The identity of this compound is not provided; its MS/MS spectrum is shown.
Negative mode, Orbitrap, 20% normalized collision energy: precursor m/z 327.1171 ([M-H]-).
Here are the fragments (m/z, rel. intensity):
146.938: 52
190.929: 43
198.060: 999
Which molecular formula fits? C18H20N2O2S
Deduced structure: Cc1ccc(CNC(=O)CCSCc2c[nH]c3ccccc23)o1
